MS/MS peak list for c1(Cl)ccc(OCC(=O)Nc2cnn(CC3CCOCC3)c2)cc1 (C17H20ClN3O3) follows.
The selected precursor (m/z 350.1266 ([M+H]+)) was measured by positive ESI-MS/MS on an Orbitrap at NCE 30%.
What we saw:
tall, over 30%: 99.0804; 350.1266
medium, 5 to 30%: 43.0179; 57.0334; 69.0698; 81.0698; 223.1319; 252.0536
